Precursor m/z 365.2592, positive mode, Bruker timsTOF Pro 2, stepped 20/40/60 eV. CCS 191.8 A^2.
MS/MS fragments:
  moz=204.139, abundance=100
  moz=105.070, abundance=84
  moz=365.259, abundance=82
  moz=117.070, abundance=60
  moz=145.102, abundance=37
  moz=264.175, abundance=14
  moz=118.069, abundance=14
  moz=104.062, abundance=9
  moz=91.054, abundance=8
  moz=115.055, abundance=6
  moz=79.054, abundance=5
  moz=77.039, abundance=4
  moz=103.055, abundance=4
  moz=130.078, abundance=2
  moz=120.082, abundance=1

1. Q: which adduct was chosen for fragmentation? [M+H]+
2. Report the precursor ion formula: C24H33N2O+
3. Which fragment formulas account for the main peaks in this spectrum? 204.139 C13H18NO+; 117.070 C9H9+; 105.070 C8H9+
4. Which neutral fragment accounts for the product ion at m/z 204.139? C11H15N
5. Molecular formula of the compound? C24H32N2O
6. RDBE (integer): 10
7. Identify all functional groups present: alcohol, secondary amine, tertiary amine, benzene ring, piperidine
8. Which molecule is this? 1-{[2-({[(4-cyclobutylphenyl)methyl]amino}methyl)phenyl]methyl}piperidin-4-ol
9. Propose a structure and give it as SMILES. OC1CCN(Cc2ccccc2CNCc2ccc(C3CCC3)cc2)CC1
